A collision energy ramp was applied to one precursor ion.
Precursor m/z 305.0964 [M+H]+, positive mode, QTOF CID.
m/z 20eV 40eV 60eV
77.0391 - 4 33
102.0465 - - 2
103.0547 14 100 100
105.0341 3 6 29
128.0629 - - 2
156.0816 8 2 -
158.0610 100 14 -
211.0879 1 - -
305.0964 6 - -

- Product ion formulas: 158.0610 C10H8NO+, 77.0391 C6H5+
- MolecularFormula: C15H16N2O3S
- What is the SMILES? C#CCN(Cc1ncc(-c2ccccc2)o1)S(=O)(=O)CC
